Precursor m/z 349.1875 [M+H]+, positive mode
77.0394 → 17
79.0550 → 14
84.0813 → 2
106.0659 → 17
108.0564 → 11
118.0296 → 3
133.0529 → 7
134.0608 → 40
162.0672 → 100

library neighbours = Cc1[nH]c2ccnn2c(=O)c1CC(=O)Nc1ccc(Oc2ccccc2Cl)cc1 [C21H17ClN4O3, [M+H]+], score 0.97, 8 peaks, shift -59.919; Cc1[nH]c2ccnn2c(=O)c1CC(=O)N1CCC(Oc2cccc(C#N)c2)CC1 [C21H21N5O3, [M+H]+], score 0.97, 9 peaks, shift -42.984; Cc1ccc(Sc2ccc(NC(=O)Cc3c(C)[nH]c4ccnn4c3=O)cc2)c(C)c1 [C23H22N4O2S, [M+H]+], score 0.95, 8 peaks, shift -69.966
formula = C17H24N4O4
precursor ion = C17H25N4O4+
name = 6-{2-[6-(methoxymethyl)-2,2-dimethylmorpholin-4-yl]-2-oxoethyl}-5-methyl-4H,7H-pyrazolo[1,5-a]pyrimidin-7-one
smiles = Cc1[nH]c2ccnn2c(=O)c1CC(=O)N1CC(COC)OC(C)(C)C1
instrument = Bruker timsTOF Pro 2
collision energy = 60 eV
ccs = 182.9
